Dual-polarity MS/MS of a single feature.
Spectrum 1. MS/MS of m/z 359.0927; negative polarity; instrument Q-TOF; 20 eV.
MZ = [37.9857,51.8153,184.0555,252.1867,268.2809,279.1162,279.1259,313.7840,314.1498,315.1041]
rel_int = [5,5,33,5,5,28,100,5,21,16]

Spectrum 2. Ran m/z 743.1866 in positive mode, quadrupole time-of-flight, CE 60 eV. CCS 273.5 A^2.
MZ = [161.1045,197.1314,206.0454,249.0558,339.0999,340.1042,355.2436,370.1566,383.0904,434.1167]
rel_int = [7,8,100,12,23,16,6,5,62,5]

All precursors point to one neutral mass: 360.1000 from 359.0927 as [M-H]-, 360.0987 from 743.1866 as [2M+Na]+.
Formula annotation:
C17H17ClN4O3
Fragment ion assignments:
from the [M-H]- precursor, 315.1041 C16H16ClN4O-; 279.1259 C16H15N4O-
Structure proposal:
c1(Cl)cnc(N2CCCC2)nc1C(=O)NC(C(=O)O)c1ccccc1
State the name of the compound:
2-{[5-chloro-2-(pyrrolidin-1-yl)pyrimidin-4-yl]formamido}-2-phenylacetic acid
